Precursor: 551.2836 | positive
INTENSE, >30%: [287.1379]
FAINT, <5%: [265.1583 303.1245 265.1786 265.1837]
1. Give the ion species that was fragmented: [2M+Na]+
2. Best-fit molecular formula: C14H20N2O3
3. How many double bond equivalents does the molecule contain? 6
4. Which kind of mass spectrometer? Bruker timsTOF Pro 2
5. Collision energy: 20 eV
6. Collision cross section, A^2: 223.9
